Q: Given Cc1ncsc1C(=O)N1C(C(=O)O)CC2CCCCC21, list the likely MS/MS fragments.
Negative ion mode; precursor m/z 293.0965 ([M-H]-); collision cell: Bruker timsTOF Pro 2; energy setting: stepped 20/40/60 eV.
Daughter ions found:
293.096:999[C14H17N2O3S-] 98.006:786[C4H4NS-] 249.106:715[C13H17N2OS-] 70.995:420 222.096:307[C12H16NOS-] 150.093:80[C9H12NO-] 221.075:22[C11H13N2OS-]
CCS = 179.2
